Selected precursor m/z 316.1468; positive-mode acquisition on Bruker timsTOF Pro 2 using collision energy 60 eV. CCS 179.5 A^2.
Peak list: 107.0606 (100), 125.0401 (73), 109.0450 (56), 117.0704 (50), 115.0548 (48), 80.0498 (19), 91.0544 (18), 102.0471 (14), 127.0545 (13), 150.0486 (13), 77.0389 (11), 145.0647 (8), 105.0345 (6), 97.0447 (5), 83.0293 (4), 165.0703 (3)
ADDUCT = [M+H]+
PRECURSOR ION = C17H19FN3O2+
FRAGMENTS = 127.0545 C10H7+; 125.0401 C7H6FO+; 117.0704 C9H9+; 115.0548 C9H7+; 109.0450 C7H6F+; 107.0606 C6H7N2+; 91.0544 C7H7+; 80.0498 C5H6N+
FORMULA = C17H18FN3O2
RDBE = 10
SMILES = Nc1ccc(CC(=O)NC2CCCOc3c(F)cccc32)nc1
NAME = 2-(5-aminopyridin-2-yl)-N-(9-fluoro-2,3,4,5-tetrahydro-1-benzoxepin-5-yl)acetamide
